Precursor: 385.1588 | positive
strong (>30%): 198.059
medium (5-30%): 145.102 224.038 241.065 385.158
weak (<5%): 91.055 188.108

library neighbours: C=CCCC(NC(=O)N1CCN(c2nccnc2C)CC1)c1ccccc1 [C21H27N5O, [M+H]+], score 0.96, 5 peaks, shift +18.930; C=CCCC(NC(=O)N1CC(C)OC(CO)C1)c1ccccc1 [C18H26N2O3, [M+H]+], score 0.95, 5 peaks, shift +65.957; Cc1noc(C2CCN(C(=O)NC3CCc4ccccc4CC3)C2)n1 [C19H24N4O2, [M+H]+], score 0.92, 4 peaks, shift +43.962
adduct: [M+H]+
candidate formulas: C16H19F3N6O2 (-1.7 ppm), C12H26FN6O3PS (+1.7 ppm), C21H24N2O3S (+2.0 ppm), C15H24ClF3N4O2 (-6.4 ppm); 112 CHNOPSFCl formulas within 10 ppm
formula: C21H24N2O3S
groups: sulfone, urea, benzene ring
smiles: O=C(NC(Cc1ccccc1)C1CC1)N1CCS(=O)(=O)c2ccccc2C1
instrument: Bruker timsTOF Pro 2
collision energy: 20 eV
ccs: 183.3
